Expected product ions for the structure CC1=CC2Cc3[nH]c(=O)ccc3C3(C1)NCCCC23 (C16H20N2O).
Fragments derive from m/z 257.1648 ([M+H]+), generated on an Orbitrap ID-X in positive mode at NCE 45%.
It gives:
| m/z | rel. int. | ion |
|---|---|---|
| 93.0698 | 12 | C7H9+ |
| 107.0854 | 14 | C8H11+ |
| 134.0600 | 17 |  |
| 146.0600 | 34 | C9H8NO+ |
| 148.0756 | 22 | C9H10NO+ |
| 158.0601 | 22 | C10H8NO+ |
| 160.0757 | 26 | C10H10NO+ |
| 172.0758 | 13 | C11H10NO+ |
| 184.0758 | 24 | C12H10NO+ |
| 198.0914 | 62 | C13H12NO+ |
| 199.0991 | 12 | C13H13NO+ |
| 212.1071 | 36 | C14H14NO+ |
| 214.1228 | 25 | C14H16NO+ |
| 240.1384 | 100 | C16H18NO+ |
| 257.1649 | 39 | C16H21N2O+ |
